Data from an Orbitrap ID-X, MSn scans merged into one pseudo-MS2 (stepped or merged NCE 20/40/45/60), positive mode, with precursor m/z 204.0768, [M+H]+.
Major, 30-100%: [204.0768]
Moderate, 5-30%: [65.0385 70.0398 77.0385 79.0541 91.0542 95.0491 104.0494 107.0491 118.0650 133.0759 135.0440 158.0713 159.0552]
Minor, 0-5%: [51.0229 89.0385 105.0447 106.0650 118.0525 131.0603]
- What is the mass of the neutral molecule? 203.0695
- Assign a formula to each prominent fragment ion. 107.0491 C7H7O+, 95.0491 C6H7O+, 91.0542 C7H7+
- What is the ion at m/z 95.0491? C6H7O+
- Lost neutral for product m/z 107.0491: C3H3N3O
- Signature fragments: 77.0385 = phenyl
- Elemental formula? C10H9N3O2
- Groups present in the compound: carboxylic acid, benzene ring
- Structure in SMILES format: Cc1cc(C(=O)O)ccc1-n1cncn1
- Chemical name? 3-methyl-4-(1H-1,2,4-triazol-1-yl)benzoic acid
